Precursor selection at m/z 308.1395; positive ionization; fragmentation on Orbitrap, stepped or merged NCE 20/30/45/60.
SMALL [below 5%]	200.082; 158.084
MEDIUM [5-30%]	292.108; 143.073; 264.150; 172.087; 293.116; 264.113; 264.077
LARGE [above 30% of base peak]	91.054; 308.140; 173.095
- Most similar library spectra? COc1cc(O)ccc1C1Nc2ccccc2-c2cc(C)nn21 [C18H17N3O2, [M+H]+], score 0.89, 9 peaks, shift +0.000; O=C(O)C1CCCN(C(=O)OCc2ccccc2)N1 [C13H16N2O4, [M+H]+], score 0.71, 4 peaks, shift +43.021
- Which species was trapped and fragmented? [M+H]+
- Give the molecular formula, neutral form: C18H17N3O2
- What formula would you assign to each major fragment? 292.108 C17H14N3O2+; 173.095 C10H11N3+; 91.054 C7H7+
- Report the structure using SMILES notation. Cc1cc(NNC(=O)OCc2ccccc2)c2ccccc2n1
